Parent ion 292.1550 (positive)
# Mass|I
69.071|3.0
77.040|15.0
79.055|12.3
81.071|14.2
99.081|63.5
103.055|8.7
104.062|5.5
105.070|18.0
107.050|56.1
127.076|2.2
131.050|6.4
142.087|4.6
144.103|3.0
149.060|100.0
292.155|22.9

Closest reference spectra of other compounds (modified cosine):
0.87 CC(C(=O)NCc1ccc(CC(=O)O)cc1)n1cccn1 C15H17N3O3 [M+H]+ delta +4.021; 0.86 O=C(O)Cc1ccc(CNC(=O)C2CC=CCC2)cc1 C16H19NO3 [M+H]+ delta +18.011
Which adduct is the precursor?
[M+H]+
Predicted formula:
C16H21NO4
Molecular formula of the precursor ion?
C16H22NO4+
Give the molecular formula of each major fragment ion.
149.060 C9H9O2+, 107.050 C7H7O+, 99.081 C6H11O+
Total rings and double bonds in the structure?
7
Substructure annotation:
carboxylic acid, amide, benzene ring
What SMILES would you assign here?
c1cc(CC(=O)O)ccc1CNC(=O)C1(C)CCOCC1
Which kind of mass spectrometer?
Bruker timsTOF Pro 2
CE:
stepped 20/40/60 eV
CCS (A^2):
172.7
